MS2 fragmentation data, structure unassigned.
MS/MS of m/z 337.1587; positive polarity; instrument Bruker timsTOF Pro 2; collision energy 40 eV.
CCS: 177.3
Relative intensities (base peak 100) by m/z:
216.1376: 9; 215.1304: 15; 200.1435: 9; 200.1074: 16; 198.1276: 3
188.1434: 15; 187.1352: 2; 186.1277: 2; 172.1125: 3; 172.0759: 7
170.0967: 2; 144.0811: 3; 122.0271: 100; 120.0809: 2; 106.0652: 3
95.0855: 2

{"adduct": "[M+H]+", "formula": "C17H24N2O3S", "smiles": "CN(CC(=O)N1c2ccccc2C2(C)CCCCC12)S(C)(=O)=O", "name": "N-{2-[(4aS,9aS)-4a-methyl-2,3,4,4a,9,9a-hexahydro-1H-carbazol-9-yl]-2-oxoethyl}-N-methylmethanesulfonamide"}
